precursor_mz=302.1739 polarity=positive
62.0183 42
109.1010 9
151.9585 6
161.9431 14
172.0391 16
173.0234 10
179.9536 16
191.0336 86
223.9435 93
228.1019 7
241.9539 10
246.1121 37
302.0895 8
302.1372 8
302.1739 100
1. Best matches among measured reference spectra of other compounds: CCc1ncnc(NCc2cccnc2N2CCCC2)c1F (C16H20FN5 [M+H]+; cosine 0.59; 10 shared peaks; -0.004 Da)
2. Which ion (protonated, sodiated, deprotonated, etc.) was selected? [M+H]+
3. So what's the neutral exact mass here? 301.1678
4. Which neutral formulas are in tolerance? C13H23F4NO2 (+0.4 ppm), C12H24N5O2P (-0.5 ppm), C16H25F2NS (-3.2 ppm), C18H23NO3 (-3.9 ppm), C9H25FN5O3P (-4.3 ppm); 10 CHNOPSFCl formulas within 5 ppm
5. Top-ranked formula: C18H23NO3
6. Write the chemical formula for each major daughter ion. 246.1121 C14H16NO3+, 173.0234 C10H5O3+, 172.0391 C10H6NO2+
7. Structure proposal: CCCCN(CCCC)C(=O)c1cc2ccccc2c(=O)o1
8. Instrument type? Orbitrap ID-X
9. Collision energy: NCE 20%
